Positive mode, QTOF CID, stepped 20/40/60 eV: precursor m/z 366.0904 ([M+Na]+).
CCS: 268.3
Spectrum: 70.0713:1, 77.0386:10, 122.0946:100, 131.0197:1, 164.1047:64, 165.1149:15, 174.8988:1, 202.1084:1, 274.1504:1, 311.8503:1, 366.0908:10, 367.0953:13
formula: C16H22ClNO3S
smiles: CC1CCN(C(=O)CS(=O)(=O)C(C)c2ccc(Cl)cc2)CC1
